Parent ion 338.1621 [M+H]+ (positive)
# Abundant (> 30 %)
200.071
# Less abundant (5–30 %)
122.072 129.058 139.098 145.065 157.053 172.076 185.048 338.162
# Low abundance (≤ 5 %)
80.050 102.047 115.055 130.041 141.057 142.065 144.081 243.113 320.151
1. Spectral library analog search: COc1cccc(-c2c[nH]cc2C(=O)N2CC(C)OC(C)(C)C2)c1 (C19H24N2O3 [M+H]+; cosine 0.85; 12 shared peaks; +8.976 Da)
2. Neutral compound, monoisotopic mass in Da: 337.1539
3. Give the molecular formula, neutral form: C18H19N5O2
4. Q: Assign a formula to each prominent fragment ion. 200.071 C12H10NO2+, 139.098 C6H11N4+, 122.072 C6H8N3+
5. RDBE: 12
6. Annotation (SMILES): c1ccnc(NCCNC(=O)c2c[nH]cc2-c2cccc(OC)c2)n1
7. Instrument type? Bruker timsTOF Pro 2
8. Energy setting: 20/40/60 eV combined
9. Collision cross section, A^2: 182.9
